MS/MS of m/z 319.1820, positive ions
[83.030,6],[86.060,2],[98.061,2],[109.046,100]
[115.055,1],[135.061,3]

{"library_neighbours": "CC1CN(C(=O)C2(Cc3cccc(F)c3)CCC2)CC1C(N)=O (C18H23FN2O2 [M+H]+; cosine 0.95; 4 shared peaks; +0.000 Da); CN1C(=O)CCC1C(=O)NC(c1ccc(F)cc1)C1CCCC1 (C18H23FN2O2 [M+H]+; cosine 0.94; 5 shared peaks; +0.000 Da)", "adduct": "[M+H]+", "candidate_formulas": "C18H23FN2O2 (+1.2 ppm), C13H24ClFN6 (+3.8 ppm), C21H22N2O (+4.7 ppm); 24 CHNOPSFCl formulas within 10 ppm", "formula": "C18H23FN2O2", "fragments": "135.061 C9H8F+; 109.046 C7H6F+", "smiles": "NC(=O)C1CCN(C(=O)C2(c3ccc(F)cc3)CCCCC2)C1", "instrument": "Bruker timsTOF Pro 2", "collision_energy": "60 eV", "ccs": "171.5"}
